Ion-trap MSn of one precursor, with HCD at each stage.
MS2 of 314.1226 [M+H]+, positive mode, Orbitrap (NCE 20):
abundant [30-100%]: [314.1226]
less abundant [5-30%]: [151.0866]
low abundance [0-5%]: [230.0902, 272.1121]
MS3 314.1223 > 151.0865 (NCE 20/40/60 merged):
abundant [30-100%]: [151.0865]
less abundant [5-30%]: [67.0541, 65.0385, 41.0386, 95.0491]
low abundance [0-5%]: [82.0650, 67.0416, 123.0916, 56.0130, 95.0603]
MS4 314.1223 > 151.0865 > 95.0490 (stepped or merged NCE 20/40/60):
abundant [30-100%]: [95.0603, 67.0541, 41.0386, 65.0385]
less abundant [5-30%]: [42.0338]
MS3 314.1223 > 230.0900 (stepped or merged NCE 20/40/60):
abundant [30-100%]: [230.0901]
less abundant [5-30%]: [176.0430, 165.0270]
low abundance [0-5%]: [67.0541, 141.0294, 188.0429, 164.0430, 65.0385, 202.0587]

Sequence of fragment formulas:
C13H15F3N5O+ -(C5H4F3N3)-> C8H11N2O+ -(C2H4N2)-> C6H7O+
C13H15F3N5O+ -(C3H4N2O)-> C10H11F3N3+
{"formula": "C13H14F3N5O", "smiles": "Cc1nnc(C2CCCN(c3nccc(C(F)(F)F)n3)C2)o1"}
